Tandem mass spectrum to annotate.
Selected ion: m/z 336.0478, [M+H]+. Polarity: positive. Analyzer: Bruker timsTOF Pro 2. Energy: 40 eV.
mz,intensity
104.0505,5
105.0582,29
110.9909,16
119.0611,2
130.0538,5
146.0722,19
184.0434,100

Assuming [M+H]+, subtracting the adduct gives 336.0478 - 1.0073 = 335.0405 Da for the neutral.
Accurate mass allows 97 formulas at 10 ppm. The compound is C14H13N3O3S2 (+2.1 ppm, 10 rings plus double bonds).
Product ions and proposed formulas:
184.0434 C8H10NO2S+, loss of C6H4N2OS
146.0722 C8H8N3+, loss of C6H6O3S2
110.9909 C5H3OS+, loss of C9H11N3O2S
105.0582 C7H7N+, loss of C7H7N2O3S2
104.0505 C7H6N+, loss of C7H8N2O3S2
Interpreted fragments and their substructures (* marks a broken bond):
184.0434 *CNc1cccc(S(C)(=O)=O)c1
105.0582 *CNc1cccc(*)c1
104.0505 *CNc1cccc(*)c1
Conclusion: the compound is CS(=O)(=O)c1cccc(NCc2noc(-c3cccs3)n2)c1, formula C14H13N3O3S2.
